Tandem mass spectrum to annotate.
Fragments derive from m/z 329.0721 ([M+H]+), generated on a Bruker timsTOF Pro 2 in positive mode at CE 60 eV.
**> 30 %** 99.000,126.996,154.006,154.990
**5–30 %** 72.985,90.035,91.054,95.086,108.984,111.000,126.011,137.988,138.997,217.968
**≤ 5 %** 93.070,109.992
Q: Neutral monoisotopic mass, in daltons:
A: 328.0648
Q: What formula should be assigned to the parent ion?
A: C14H18ClN2O3S+
Q: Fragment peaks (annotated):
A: 217.968 C7H5ClNO3S+; 154.006 C7H5ClNO+; 126.011 C6H5ClN+
Q: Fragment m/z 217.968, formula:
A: C7H5ClNO3S+
Q: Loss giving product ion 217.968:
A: C7H13N
Q: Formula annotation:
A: C14H17ClN2O3S
Q: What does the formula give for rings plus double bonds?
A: 7
Q: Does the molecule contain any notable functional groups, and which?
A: amide, sulfonamide, benzene ring, aryl chloride
Q: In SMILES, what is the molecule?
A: NS(=O)(=O)c1ccc(C(=O)N2CC3CCCCC32)c(Cl)c1
